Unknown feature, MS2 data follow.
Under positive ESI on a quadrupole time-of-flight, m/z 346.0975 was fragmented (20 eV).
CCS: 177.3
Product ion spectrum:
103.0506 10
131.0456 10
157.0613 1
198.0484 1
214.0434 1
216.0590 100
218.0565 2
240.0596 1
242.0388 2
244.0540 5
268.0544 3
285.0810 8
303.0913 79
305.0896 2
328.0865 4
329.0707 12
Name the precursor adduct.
[M+H]+
Mass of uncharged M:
345.0892
Composition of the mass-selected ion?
C14H18ClFN3O4+
Main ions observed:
329.0707 C14H15ClFN2O4+; 328.0865 C14H16ClFN3O3+; 303.0913 C13H17ClFN2O3+; 285.0810 C13H15ClFN2O2+; 244.0540 C11H12ClFNO2+; 216.0590 C10H12ClFNO+; 131.0456 C4H7N2O3+; 103.0506 C3H7N2O2+
What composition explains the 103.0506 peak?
C3H7N2O2+
Neutral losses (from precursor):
H3N (ammonia) to 329.0707, H2O (water) to 328.0865, CHNO (isocyanic acid) to 303.0913
Molecular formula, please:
C14H17ClFN3O4
Anyone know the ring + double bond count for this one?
7
Functional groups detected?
amide; alcohol; urea; benzene ring; morpholine; aryl fluoride; aryl chloride
2D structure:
NC(=O)NC(CO)C(=O)N1CCOC(c2ccc(F)cc2Cl)C1
